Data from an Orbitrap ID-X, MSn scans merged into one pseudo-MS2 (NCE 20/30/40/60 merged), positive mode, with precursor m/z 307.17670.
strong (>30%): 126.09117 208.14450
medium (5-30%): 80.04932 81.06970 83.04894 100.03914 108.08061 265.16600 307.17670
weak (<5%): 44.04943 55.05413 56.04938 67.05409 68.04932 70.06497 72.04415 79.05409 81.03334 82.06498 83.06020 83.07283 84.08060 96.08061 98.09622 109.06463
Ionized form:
[M+H]+
Monoisotopic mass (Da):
306.1692
Which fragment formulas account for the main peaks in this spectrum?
265.16600 C13H21N4O2+; 208.14450 C11H18N3O+; 126.09117 C7H12NO+; 108.08061 C7H10N+; 100.03914 C4H6NO2+; 83.04894 C5H7O+; 81.06970 C6H9+; 80.04932 C5H6N+
Identify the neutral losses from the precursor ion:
C2H2O (ketene) to 265.16600
Which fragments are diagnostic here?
84.08060 = tetrahydropyridinium (piperidine type)
Formula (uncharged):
C15H22N4O3
Structure, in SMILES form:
CC(=O)NCC(=O)N1CCCC(Cc2nc(C3CC3)no2)C1
